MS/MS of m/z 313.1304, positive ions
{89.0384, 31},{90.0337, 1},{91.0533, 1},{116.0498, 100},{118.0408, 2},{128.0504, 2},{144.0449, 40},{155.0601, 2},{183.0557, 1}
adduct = [M+H]+
neutral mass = 312.1222
formula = C16H16N4O3
smiles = CC(C)(C(=O)O)n1cc(NC(=O)c2cccc(CC#N)c2)cn1
instrument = Bruker timsTOF Pro 2
collision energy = 60 eV
ccs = 182.8
